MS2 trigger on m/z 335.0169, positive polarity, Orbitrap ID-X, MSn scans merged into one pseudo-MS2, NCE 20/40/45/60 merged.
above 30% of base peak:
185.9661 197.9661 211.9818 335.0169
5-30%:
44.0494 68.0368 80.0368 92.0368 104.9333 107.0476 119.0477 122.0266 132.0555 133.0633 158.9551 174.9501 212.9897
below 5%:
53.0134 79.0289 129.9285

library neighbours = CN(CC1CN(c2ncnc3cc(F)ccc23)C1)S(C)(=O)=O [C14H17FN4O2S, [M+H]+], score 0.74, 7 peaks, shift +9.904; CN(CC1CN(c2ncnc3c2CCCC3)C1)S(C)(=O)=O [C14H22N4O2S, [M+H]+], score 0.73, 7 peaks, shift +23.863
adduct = [M+H]+
formula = C10H15BrN4O2S
fragments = 211.9818 C7H7BrN3+, 197.9661 C6H5BrN3+, 185.9661 C5H5BrN3+, 158.9551 C4H4BrN2+, 133.0633 C7H7N3+, 119.0477 C6H5N3+, 107.0476 C5H5N3+, 80.0368 C4H4N2+
smiles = CN(CC1CN(c2ncc(Br)cn2)C1)S(C)(=O)=O
name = N-{[1-(5-bromopyrimidin-2-yl)azetidin-3-yl]methyl}-N-methylmethanesulfonamide
